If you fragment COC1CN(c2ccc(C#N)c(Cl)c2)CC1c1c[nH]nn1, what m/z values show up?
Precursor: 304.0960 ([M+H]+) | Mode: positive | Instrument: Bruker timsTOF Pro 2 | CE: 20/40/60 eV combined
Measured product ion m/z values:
80.0505  379 "C5H6N+"
82.0660  240 "C5H8N+"
92.0502  193
93.0578  399
112.0762  137
135.9955  186 "C7H3ClN+"
142.0532  206 "C9H6N2+"
163.0066  143 "C8H4ClN2+"
177.0224  175 "C9H6ClN2+"
192.0691  149
215.0379  629 "C12H8ClN2+"
217.0525  189 "C12H10ClN2+"
227.0376  111
244.0642  512
272.0707  181 "C13H11ClN5+"
304.0968  1000 "C14H15ClN5O+"
